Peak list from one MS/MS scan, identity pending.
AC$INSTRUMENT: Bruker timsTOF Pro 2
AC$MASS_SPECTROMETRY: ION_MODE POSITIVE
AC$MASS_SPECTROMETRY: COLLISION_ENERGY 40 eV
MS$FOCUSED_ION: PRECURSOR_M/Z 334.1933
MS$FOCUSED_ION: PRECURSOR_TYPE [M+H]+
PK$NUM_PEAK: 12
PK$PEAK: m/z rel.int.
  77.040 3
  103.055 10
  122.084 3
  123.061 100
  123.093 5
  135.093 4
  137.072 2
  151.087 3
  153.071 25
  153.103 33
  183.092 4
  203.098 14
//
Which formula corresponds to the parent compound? C18H24FN3O2
2D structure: O(C)Cc1cc(CNCC2CCOC2c2ccnn2C)ccc1F
So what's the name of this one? {[4-fluoro-3-(methoxymethyl)phenyl]methyl}({[(2R,3S)-2-(1-methyl-1H-pyrazol-5-yl)oxolan-3-yl]methyl})amine
